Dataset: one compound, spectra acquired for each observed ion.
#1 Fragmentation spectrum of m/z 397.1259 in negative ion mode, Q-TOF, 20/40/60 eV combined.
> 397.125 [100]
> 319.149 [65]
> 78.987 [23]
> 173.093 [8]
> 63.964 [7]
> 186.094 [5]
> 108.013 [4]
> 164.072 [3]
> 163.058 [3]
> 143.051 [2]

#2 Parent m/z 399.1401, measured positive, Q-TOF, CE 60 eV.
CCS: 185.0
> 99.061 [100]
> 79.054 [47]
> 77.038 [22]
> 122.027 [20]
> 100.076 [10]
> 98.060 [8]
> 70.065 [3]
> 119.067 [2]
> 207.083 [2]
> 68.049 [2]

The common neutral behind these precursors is 398.1332 from 397.1259 as [M-H]-, 398.1328 from 399.1401 as [M+H]+.
FORMULA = C15H24F2N2O6S
FRAGMENTS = from the [M-H]- precursor, 319.149 C14H21F2N2O4-, 186.094 C9H13FNO2-, 173.093 C7H13N2O3-, 78.987 CH3O2S-, 63.964 O2S-
SMILES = CS(=O)(=O)N(CC(=O)O)CC1CN(C(=O)C2CCC(F)(F)CC2)CCO1
NAME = 2-(N-{[4-(4,4-difluorocyclohexanecarbonyl)morpholin-2-yl]methyl}methanesulfonamido)acetic acid
